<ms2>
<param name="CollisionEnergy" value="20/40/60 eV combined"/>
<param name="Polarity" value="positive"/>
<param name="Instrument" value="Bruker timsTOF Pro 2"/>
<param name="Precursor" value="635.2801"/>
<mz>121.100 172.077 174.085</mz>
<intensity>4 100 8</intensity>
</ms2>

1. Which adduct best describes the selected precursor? [2M+H]+
2. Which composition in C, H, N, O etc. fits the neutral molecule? C16H19N3O4
3. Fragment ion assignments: 172.077 C11H10NO+
4. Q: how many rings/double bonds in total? 9
5. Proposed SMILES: CCNC(=O)NC(=O)COC(=O)c1ccc(N2CC=CC2)cc1
